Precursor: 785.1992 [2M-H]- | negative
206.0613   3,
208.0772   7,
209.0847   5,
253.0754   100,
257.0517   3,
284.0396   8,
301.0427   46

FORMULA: C22H19NO4S
FRAGMENTS: 284.0396 C15H10NO3S-, 208.0772 C14H10NO-
RDBE: 14
SMILES: O=C(O)c1cccc(C(=O)Nc2cccc(CS(=O)Cc3ccccc3)c2)c1
NAME: 3-{[3-(phenylmethanesulfinylmethyl)phenyl]carbamoyl}benzoic acid
INSTRUMENT: Bruker timsTOF Pro 2
COLLISION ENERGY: 60 eV
CCS: 279.6
